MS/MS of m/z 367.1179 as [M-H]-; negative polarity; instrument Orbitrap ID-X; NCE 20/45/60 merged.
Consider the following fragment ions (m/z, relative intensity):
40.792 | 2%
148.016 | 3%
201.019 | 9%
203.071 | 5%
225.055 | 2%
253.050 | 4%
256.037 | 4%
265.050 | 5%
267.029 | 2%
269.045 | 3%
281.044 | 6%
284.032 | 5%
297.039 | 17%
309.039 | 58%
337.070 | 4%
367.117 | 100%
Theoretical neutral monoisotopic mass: 368.1260
Assigned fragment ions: 337.070 C19H13O6-, 297.039 C16H9O6-, 284.032 C15H8O6-, 281.044 C16H9O5-, 265.050 C16H9O4-, 256.037 C14H8O5-, 253.050 C15H9O4-, 201.019 C11H5O4-
What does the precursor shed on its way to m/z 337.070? C2H6
What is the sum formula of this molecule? C21H20O6
Number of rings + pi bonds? 12
What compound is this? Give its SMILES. COc1c(CC=C(C)C)c(O)cc2oc(=O)c(-c3ccc(O)cc3O)cc12
Identify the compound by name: Glycycoumarin
Organism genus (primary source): Glycyrrhiza
